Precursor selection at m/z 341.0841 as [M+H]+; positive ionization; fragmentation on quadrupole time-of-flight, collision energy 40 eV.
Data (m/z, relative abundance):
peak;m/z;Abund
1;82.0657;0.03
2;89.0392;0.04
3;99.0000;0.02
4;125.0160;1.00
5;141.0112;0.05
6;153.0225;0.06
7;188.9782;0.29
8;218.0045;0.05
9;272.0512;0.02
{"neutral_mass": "340.0761", "precursor_ion": "C14H18ClN4O2S+", "fragments": "218.0045 C8H9ClNO2S+; 188.9782 C7H6ClO2S+; 153.0225 C5H5N4S+; 89.0392 C7H5+", "formula": "C14H17ClN4O2S", "rdbe": "8", "groups": "sulfonamide; benzene ring; piperidine; aryl chloride", "smiles": "n1ccn(C2CCCN(S(=O)(=O)c3c(C)cccc3Cl)C2)n1", "name": "1-(2-chloro-6-methylbenzenesulfonyl)-3-(1H-1,2,3-triazol-1-yl)piperidine"}
